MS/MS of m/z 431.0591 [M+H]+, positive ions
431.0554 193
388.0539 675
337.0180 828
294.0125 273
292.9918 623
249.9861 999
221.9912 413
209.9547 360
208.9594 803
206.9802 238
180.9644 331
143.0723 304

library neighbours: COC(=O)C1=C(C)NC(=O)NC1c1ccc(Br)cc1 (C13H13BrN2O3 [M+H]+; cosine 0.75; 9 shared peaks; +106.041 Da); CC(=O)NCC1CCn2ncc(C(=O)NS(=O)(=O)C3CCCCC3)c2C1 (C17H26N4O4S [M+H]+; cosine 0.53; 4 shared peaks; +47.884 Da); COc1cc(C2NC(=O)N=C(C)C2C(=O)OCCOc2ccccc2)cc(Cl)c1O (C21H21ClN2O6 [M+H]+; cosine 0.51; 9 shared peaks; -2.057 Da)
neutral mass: 430.0528
formula: C20H19BrN2O4
neutral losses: CHNO (isocyanic acid) to 388.0539
smiles: c1cccc(OCCOC(=O)C2=C(C)NC(=O)NC2c2ccc(Br)cc2)c1
instrument: Orbitrap ID-X
collision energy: NCE 20/30/60 merged
